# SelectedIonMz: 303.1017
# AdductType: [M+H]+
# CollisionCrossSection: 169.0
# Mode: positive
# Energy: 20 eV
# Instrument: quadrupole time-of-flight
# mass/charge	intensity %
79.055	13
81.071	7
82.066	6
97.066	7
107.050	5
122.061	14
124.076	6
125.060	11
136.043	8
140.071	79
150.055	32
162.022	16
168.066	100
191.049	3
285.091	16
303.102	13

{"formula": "C12H18N2O5S", "name": "3-(1,1-dioxo-1lambda6-thiomorpholine-4-carbonyl)-3-azabicyclo[4.1.0]heptane-7-carboxylic acid", "smiles": "O=C(O)C1C2CCN(C(=O)N3CCS(=O)(=O)CC3)CC21"}
